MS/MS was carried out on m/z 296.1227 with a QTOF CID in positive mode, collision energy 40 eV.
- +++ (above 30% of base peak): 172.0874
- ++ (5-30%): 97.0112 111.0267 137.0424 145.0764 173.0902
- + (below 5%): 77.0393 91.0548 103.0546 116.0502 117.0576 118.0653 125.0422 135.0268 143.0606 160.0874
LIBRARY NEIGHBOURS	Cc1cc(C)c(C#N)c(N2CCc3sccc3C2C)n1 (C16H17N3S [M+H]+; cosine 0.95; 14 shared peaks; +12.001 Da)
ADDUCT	[M+H]+
CANDIDATE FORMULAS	C12H20F2NO3P (+1.8 ppm), C17H17N3S (+3.7 ppm), C16H19ClFNO (+5.1 ppm), C10H18FN3O6 (-8.6 ppm); 27 CHNOPSFCl formulas within 10 ppm
FORMULA	C17H17N3S
FRAGMENTS	172.0874 C10H10N3+; 137.0424 C8H9S+; 111.0267 C6H7S+
SMILES	CC1c2ccsc2CCN1c1nc2c(cc1C#N)CCC2
